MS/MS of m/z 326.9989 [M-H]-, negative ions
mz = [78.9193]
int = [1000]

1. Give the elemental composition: C12H13BrN2O4
2. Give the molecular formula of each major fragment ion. 78.9193 Br-
3. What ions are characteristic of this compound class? 78.9193 = bromide
4. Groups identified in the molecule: carboxylic acid; amide; pyridine; morpholine; aryl bromide
5. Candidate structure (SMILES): C1OCCN(C(=O)c2cncc(Br)c2)C1CC(=O)O
6. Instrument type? Bruker timsTOF Pro 2
7. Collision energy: 60 eV
8. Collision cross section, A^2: 164.8
